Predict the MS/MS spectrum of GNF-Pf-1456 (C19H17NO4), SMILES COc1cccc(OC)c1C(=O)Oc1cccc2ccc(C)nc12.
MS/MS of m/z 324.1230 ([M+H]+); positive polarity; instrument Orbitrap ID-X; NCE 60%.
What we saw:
79.0541 [4](C6H7+) 107.0127 [5] 107.0490 [3](C7H7O+) 122.0361 [16](C7H6O2+) 135.0440 [3](C8H7O2+)
150.0310 [29](C8H6O3+) 165.0546 [100](C9H9O3+) 168.0417 [21](C8H8O4+)
